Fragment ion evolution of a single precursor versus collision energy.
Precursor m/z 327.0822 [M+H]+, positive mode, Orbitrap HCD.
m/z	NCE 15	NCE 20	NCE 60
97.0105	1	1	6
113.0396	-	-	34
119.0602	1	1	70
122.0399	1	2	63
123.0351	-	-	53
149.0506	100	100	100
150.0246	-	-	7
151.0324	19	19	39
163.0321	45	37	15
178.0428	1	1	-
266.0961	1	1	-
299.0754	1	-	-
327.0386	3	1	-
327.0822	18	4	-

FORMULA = C15H11FN6S
SMILES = Fc1ccc(-n2nnnc2CSc2nc3ccccc3[nH]2)cc1
